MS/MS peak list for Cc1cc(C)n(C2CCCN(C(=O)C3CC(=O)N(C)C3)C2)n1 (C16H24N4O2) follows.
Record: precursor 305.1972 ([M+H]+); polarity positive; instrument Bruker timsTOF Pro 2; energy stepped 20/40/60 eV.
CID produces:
84.0814 39
98.0612 5
138.0920 11
166.0871 14
209.1292 30
262.1554 13
305.1978 100
CCS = 168.5
